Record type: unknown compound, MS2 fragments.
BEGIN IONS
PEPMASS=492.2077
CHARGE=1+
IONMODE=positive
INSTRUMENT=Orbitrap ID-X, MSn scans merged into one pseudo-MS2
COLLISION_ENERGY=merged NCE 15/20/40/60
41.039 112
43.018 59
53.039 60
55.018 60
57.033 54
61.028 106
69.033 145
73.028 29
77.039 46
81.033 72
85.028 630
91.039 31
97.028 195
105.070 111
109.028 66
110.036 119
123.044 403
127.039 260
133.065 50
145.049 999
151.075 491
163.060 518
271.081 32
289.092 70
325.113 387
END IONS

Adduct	[M+NH4]+
Formula	C21H30O12
Smiles	C=CCc1ccc(OC2OC(COC3OC(CO)C(O)C(O)C3O)C(O)C(O)C2O)c(O)c1
Name	beta-D-Glucopyranoside, 2-hydroxy-4-(2-propen-1-yl)phenyl 6-O-beta-D-glucopyranosyl-
